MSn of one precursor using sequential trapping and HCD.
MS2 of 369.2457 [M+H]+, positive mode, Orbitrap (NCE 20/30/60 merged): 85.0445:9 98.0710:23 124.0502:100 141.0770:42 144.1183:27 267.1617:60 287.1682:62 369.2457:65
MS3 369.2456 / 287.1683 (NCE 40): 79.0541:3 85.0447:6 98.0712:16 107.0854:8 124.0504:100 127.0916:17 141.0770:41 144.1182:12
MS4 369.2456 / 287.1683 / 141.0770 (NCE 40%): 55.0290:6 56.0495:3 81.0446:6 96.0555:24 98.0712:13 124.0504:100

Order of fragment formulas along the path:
C19H31F2N4O+, minus C6H10 gives C13H21F2N4O+, minus C8H12F2 gives C5H9N4O+
1. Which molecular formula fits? C19H30F2N4O
2. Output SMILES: C1(F)(F)CCC(C(C)NC(=O)Nc2nn(C3CCCCC3)cc2C)CC1
